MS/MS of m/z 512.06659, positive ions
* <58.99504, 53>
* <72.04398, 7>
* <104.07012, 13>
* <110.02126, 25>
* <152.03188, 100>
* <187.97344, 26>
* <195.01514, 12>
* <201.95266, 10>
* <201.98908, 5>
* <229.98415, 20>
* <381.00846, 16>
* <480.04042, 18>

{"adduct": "[M+H]+", "neutral_mass": "511.0592", "candidate_formulas": "C19H18ClF4N3O5S (+0.3 ppm), C22H12ClF2N7O4 (-2.8 ppm), C17H16F2N9O2PS2 (+3.7 ppm); 277 CHNOPSFCl formulas within 5 ppm", "formula": "C19H18ClF4N3O5S", "fragments": "480.04042 C18H15ClF4N3O4S+; 104.07012 C4H10NO2+; 72.04398 C3H6NO+; 58.99504 C2H3S+", "name": "Tiafenacil", "smiles": "FC(F)(F)c1cc(=O)n(-c2cc(SC(C)C(=O)NCCC(=O)OC)c(Cl)cc2F)c(=O)n1C", "instrument": "Orbitrap ID-X, MSn scans merged into one pseudo-MS2", "collision_energy": "stepped or merged NCE 15/20/40/60"}
